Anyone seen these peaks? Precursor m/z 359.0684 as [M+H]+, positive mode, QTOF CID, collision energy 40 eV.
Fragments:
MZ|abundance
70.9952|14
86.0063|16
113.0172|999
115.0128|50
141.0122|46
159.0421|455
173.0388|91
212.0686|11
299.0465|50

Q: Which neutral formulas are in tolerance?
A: C12H20ClF5S2 (-1.1 ppm), C15H13F3N2O3S (+3.4 ppm), C18H10N6OS (-7.1 ppm), C11H16ClFN2O8 (+8.9 ppm); 147 CHNOPSFCl formulas within 10 ppm
Q: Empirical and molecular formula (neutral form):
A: C15H13F3N2O3S
Q: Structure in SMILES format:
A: COC(=O)Cc1csc(NC(=O)Cc2cccc(C(F)(F)F)c2)n1
Q: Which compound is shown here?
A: methyl 2-(2-{2-[3-(trifluoromethyl)phenyl]acetamido}-1,3-thiazol-4-yl)acetate
